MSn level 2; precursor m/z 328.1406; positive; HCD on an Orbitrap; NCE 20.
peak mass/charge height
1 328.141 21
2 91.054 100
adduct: [M+H]+
candidate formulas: C16H17N5O3 (+0.6 ppm), C13H18FN5O4 (-2.9 ppm), C13H24ClF2N3S (-4.4 ppm), C11H17F4N5O2 (+4.5 ppm), C11H26ClN5S2 (+4.6 ppm); 21 CHNOPSFCl formulas within 5 ppm
formula: C16H17N5O3
fragments: 91.054 C7H7+
smiles: CCOC(=O)C(C)n1cnc2c(nnn2Cc2ccccc2)c1=O
